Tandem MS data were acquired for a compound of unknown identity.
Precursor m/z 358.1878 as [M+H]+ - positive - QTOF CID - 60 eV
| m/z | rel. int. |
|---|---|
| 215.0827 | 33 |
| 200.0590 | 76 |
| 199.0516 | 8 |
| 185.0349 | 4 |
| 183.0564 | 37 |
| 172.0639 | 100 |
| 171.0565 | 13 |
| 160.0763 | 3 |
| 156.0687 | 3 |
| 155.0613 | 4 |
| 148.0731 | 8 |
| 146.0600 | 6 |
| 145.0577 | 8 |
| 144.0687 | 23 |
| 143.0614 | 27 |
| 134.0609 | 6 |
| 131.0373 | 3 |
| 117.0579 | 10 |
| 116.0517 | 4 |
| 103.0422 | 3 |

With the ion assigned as [M+H]+, the free molecule has mass 358.1878 - 1.0073 = 357.1805.
Filtering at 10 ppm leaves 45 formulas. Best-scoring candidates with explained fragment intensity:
C15H32FNO3S2 -0.7 ppm, 75%
C18H23N5O3 +1.2 ppm, 97%
C10H27N7O5S +3.0 ppm, 70%
C13H24ClN9O +3.6 ppm, 72%
C14H31NO7S -4.5 ppm, 74%
The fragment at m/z 143.0614 argues against C15H32FNO3S2, since only C18H23N5O3 gives a fit, namely C9H7N2+.
Scoring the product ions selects C18H23N5O3 (mass error +1.2 ppm, RDBE 10).
Assign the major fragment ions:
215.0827 C12H11N2O2+, loss of C6H13N3O
199.0516 C11H7N2O2+, loss of C7H17N3O
183.0564 C11H7N2O+, loss of C7H17N3O2
171.0565 C10H7N2O+, loss of C8H17N3O2
156.0687 C10H8N2+, loss of C8H16N3O3
155.0613 C10H7N2+, loss of C8H17N3O3
144.0687 C9H8N2+, loss of C9H16N3O3
143.0614 C9H7N2+, loss of C9H17N3O3
So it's n1(-c2ccccc2OC)ncc(C(=O)N2CCN(CC(N)=O)CC2)c1C, which fits C18H23N5O3.
